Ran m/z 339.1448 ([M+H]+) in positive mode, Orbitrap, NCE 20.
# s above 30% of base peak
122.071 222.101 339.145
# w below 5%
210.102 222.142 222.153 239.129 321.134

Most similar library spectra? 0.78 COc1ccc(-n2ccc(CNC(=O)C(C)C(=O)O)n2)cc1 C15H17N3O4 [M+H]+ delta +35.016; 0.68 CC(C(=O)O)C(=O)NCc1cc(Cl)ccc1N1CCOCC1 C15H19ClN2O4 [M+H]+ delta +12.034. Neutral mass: 338.1379. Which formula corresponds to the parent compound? C18H18N4O3. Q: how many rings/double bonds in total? 12. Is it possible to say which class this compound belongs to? Organoheterocyclic compounds > Imidazopyridines. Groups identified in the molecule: carboxylic acid, amide, benzene ring, indole, imidazole. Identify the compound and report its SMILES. O=C(O)CCC(=O)N1CCc2[nH]cnc2C1c1cccc2[nH]ccc12.
